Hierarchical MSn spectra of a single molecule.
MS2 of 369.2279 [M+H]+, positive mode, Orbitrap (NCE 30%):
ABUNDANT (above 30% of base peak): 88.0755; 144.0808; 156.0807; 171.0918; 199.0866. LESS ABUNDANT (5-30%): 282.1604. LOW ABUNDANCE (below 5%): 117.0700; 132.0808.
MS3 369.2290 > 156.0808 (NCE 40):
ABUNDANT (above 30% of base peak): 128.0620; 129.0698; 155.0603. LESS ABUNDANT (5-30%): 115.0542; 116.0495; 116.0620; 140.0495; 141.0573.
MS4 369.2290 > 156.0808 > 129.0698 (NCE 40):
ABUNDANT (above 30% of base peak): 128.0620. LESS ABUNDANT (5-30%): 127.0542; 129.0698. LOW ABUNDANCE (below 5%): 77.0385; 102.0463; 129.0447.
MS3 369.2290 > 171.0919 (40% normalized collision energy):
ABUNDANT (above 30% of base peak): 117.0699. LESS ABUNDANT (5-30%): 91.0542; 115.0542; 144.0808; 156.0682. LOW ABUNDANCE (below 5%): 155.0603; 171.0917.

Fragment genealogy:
C21H29N4O2+ -(C10H19N3O2)-> C11H10N+ -(CHN)-> C10H9+
C21H29N4O2+ -(C10H18N2O2)-> C11H11N2+
What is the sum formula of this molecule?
C21H28N4O2
Molecular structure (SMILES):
Cc1ccc(C(CNc2oc(C(C)(C)C)nc2C#N)N2CCOCC2)cc1
